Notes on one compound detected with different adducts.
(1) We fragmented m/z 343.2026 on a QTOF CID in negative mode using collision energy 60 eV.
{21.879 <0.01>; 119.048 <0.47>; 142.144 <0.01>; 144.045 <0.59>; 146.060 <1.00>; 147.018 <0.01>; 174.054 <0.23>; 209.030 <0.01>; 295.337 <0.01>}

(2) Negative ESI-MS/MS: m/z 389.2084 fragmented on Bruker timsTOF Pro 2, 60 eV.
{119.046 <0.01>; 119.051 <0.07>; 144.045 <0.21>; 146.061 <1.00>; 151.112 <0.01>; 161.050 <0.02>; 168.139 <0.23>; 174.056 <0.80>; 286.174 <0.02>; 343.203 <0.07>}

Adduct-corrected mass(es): 344.2099 from 343.2026 as [M-H]-, 344.2102 from 389.2084 as [M+HCOO]-.
{"formula": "C20H28N2O3", "fragments": "from the [M+HCOO]- precursor, 174.056 C10H8NO2-; 168.139 C10H18NO-; 146.061 C9H8NO-; 144.045 C9H6NO-; 119.051 C8H7O-", "smiles": "CC(NC(=O)CC1CCC(C)(C)CC1)c1ccc2c(c1)NC(=O)CO2"}
